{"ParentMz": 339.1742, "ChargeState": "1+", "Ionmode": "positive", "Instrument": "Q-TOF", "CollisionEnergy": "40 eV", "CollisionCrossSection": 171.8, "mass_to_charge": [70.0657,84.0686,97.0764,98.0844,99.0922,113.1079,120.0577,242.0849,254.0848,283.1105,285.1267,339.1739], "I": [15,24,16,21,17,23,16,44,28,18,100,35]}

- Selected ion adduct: [M+H]+
- Formula: C17H26N2O3S
- SMILES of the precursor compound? CS(=O)(=O)c1cccc(OCCN2CCN(C3CCC3)CC2)c1
